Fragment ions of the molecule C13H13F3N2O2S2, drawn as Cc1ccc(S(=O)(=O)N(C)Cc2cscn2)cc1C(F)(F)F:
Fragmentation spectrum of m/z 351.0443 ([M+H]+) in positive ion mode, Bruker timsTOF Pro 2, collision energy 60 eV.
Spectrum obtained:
Large (above 30% of base peak): m/z 70.9952, 98.0061 [C4H4NS+]
Medium (5-30%): m/z 100.0019
Small (below 5%): m/z 72.9910
Collision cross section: 175.1
